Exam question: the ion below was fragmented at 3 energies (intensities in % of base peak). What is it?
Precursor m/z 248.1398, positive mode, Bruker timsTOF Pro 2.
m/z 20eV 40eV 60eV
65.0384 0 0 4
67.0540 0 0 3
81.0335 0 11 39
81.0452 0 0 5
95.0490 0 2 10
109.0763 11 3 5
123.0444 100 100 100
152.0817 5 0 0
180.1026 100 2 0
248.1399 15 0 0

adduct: [M+H]+
fragments: 180.1026 C10H14NO2+, 123.0444 C7H7O2+, 109.0763 C6H9N2+, 81.0335 C5H5O+
formula: C13H17N3O2
smiles: Cc1cc(C(=O)NCCCn2cccn2)c(C)o1
